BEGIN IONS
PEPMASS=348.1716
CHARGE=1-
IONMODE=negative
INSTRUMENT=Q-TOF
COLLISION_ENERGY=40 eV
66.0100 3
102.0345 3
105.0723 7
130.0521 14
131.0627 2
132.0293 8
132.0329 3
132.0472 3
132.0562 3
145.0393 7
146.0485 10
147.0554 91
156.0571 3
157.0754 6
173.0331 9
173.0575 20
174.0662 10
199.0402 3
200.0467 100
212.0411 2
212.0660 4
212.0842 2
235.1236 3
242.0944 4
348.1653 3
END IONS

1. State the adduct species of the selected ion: [M-H]-
2. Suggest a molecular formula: C21H23N3O2
3. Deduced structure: Cc1ccc(CC(=O)Nc2c(C)cccc2-c2nc(C(C)C)no2)cc1
